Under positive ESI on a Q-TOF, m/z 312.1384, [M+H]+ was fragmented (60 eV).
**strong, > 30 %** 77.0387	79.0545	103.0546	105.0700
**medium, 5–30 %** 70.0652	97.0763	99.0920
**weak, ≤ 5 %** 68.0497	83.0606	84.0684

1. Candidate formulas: C14H21N3O3S (+2.4 ppm), C10H20F2N5O2P (-3.7 ppm), C13H23ClFNO4 (+3.7 ppm); 33 CHNOPSFCl formulas within 10 ppm
2. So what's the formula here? C14H21N3O3S
3. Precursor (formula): C14H22N3O3S+
4. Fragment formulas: 105.0700 C8H9+; 103.0546 C8H7+; 99.0920 C5H11N2+; 79.0545 C6H7+; 77.0387 C6H5+
5. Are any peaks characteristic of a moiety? 77.0387 = phenyl
6. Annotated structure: NC(=O)CN1CCN(S(=O)(=O)CCc2ccccc2)CC1
